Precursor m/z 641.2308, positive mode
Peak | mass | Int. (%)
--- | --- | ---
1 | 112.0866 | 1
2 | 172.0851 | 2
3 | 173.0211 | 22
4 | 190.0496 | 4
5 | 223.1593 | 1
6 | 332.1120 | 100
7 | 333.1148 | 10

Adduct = [2M+Na]+
Neutral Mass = 309.1212
Formula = C15H19NO6
Precursor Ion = C30H38N2NaO12+
Fragments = 190.0496 C10H8NO3+, 173.0211 C8H6NaO3+
Smiles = COc1cccc(C(=O)NC2(CC(=O)O)CCOCC2)c1O
Name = 2-[4-(2-hydroxy-3-methoxybenzamido)oxan-4-yl]acetic acid
Instrument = Bruker timsTOF Pro 2
Collision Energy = 40 eV
Ccs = 248.9
